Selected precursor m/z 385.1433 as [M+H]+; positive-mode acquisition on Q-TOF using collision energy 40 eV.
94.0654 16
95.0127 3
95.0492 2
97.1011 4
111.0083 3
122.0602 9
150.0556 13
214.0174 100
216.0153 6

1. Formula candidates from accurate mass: C17H30ClFO2S2 (+0.1 ppm), C17H24N2O6S (+1.3 ppm), C26H21FS (+3.2 ppm); 128 CHNOPSFCl formulas within 10 ppm
2. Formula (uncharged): C17H24N2O6S
3. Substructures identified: ester, amide, sulfonamide, furan
4. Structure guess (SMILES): O=C(COC(=O)c1ccc(S(=O)(=O)NC2CC2)o1)NC1CCCCCC1
